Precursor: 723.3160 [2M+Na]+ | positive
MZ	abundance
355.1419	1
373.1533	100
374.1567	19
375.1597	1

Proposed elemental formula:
C21H22N2O3
In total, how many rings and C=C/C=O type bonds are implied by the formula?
12
MS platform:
Bruker timsTOF Pro 2
Collision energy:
stepped 20/40/60 eV
CCS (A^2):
267.0
